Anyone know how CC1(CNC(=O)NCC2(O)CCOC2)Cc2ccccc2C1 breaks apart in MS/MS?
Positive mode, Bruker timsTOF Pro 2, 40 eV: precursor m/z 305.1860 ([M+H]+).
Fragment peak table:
{"moz": [70.0656, 71.0497, 82.0656, 83.0493, 100.0760, 117.0706, 118.0864, 128.0627, 143.0853, 145.1017], "ab": [36, 21, 47, 100, 56, 17, 27, 6, 27, 55], "ann": ["C4H8N+", "C4H7O+", "C5H8N+", "C5H7O+", "C5H10NO+", "C9H9+", "C5H12NO2+", "C10H8+", "C11H11+", "C11H13+"]}
